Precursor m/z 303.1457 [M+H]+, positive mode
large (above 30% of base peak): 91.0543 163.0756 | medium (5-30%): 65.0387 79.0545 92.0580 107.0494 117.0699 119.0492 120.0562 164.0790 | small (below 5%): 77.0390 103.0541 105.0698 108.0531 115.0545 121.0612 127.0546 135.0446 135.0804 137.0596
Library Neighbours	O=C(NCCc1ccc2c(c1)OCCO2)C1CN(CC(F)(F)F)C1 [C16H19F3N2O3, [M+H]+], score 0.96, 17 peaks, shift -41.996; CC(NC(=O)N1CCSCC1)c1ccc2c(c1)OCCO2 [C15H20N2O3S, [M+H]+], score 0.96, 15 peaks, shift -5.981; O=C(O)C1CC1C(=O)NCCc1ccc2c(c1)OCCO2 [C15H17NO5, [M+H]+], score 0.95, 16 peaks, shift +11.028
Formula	C15H18N4O3
Groups	amide; benzene ring
Smiles	CC(NC(=O)CCn1cncn1)c1ccc2c(c1)OCCO2
Instrument	Bruker timsTOF Pro 2
Collision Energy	60 eV
Ccs	164.2
